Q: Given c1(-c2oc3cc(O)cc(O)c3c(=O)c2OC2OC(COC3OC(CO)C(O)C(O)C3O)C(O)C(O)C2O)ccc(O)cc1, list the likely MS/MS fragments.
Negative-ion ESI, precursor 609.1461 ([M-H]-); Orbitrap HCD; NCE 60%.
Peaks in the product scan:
- 151.0028	5 (C7H3O4-)
- 163.0027	6 (C8H3O4-)
- 187.0390	4
- 213.0545	6
- 227.0339	29
- 229.0494	31
- 241.0495	6 (C14H9O4-)
- 255.0287	70 (C14H7O5-)
- 256.0365	9 (C14H8O5-)
- 257.0443	22 (C14H9O5-)
- 284.0314	94 (C15H8O6-)
- 285.0393	100 (C15H9O6-)
